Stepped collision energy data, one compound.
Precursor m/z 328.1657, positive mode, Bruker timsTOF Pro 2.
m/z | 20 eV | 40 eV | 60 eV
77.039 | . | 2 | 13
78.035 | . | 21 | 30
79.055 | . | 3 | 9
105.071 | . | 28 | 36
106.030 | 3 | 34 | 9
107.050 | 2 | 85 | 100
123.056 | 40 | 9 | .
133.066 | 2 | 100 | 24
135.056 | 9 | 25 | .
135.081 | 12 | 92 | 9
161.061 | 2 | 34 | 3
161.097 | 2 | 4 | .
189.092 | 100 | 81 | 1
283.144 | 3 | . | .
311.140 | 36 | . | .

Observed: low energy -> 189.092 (C12H13O2+) base peak; high energy -> 107.050 (C7H7O+) base peak.
Question: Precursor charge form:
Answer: [M+H]+
Question: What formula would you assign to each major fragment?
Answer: 311.140 C18H19N2O3+, 189.092 C12H13O2+, 161.061 C10H9O2+, 135.081 C9H11O+, 135.056 C7H7N2O+, 133.066 C9H9O+, 123.056 C6H7N2O+, 107.050 C7H7O+
Question: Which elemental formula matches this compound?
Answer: C18H21N3O3
Question: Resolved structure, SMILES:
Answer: CCOc1ccc(CC(CNC(=O)c2ccccn2)C(N)=O)cc1
Question: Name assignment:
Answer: 2-[(4-ethoxyphenyl)methyl]-3-[(pyridin-2-yl)formamido]propanamide
